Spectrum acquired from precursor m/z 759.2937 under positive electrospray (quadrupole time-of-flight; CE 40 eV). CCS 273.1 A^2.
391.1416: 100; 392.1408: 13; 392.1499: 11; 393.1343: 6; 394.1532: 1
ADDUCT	[2M+Na]+
FORMULA	C16H24N4O4S
PRECURSOR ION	C32H48N8NaO8S2+
